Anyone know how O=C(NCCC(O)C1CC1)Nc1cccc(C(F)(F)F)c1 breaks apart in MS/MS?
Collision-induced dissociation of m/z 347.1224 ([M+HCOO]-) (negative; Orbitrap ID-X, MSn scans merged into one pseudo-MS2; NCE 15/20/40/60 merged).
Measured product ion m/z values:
160.0375 100; 301.1166 34; 120.0256 19; 100.0193 7; 140.0714 6; 44.9977 5; 41.9983 4; 68.9957 4; 74.0036 3; 49.0082 3; 140.0318 3; 50.0035 3; 44.0140 2; 66.9989 2
